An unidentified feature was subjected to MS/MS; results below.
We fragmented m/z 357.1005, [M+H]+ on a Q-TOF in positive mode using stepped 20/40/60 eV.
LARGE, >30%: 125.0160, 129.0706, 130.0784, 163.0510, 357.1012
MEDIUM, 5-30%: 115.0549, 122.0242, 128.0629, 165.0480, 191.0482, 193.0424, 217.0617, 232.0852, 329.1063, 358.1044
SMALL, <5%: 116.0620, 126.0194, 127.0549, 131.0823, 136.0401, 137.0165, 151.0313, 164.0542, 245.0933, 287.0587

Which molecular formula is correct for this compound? C19H17ClN2O3. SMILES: c1cc2oc(=O)n(C)c2cc1NC(=O)C1(Cc2ccccc2Cl)CC1.
